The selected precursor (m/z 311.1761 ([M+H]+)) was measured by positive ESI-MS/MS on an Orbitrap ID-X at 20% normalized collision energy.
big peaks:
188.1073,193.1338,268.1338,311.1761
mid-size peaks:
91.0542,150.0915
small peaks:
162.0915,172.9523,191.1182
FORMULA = C19H22N2O2
SMILES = COc1ccccc1N1CCN(C(=O)Cc2ccccc2)CC1
NAME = PTGR2-IN-1
